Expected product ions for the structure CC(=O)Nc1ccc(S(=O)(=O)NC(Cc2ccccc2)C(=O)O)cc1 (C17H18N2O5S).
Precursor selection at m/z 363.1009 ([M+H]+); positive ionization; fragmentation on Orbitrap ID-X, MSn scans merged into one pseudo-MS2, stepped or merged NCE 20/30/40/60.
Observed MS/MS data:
198.021; 30 <C8H8NO3S+>
120.080; 100 <C8H10N+>
103.054; 41 <C8H7+>
95.049; 13
91.054; 12 <C7H7+>
77.038; 31 <C6H5+>
65.038; 22
